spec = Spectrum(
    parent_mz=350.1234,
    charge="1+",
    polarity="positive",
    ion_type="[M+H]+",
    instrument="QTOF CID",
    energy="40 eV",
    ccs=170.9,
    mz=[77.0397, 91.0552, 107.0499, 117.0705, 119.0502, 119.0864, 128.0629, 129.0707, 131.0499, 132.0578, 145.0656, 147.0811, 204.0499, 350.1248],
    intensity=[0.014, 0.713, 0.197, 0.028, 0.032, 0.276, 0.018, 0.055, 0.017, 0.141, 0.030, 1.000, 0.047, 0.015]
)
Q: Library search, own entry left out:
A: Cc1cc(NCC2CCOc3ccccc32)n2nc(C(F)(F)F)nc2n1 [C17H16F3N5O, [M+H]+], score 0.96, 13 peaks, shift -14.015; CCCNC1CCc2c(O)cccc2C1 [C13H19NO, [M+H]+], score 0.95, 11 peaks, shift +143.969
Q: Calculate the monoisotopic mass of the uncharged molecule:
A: 349.1150
Q: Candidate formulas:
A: C13H23F4NOS2 (+1.2 ppm), C15H19ClF3N3O (-2.2 ppm), C16H14F3N5O (+3.1 ppm), C12H19F4NO6 (+3.6 ppm), C15H22ClF2N3S (-8.5 ppm); 78 CHNOPSFCl formulas within 10 ppm
Q: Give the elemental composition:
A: C16H14F3N5O
Q: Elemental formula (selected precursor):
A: C16H15F3N5O+
Q: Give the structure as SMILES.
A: FC(F)(F)c1cc(NCC2CCOc3ccccc32)n2ncnc2n1
